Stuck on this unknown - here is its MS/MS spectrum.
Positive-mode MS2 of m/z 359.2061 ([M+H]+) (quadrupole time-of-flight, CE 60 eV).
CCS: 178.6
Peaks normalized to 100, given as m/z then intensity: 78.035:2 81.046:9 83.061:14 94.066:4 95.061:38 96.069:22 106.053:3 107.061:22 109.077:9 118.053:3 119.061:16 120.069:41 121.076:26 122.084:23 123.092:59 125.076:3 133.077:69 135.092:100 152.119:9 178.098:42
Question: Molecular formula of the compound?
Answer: C17H25F3N4O
Question: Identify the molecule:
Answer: 3-(1-methyl-1H-imidazol-2-yl)-N-{[(1S,2R)-2-(trifluoromethyl)cyclohexyl]methyl}pyrrolidine-1-carboxamide
Question: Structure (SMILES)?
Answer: C(F)(F)(F)C1CCCCC1CNC(=O)N1CCC(c2nccn2C)C1
